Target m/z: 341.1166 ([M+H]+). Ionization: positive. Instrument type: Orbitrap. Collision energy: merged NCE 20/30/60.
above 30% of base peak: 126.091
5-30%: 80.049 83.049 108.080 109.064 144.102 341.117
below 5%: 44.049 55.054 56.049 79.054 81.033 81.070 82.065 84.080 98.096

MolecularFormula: C15H20N2O5S
Molecular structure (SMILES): CS(=O)(=O)c1ccc(NC(=O)N2CCCC(CC(=O)O)C2)cc1
